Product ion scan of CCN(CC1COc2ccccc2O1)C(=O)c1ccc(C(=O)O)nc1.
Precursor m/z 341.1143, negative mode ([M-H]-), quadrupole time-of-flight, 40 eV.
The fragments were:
108.022 100
109.030 58
78.036 8
149.072 6
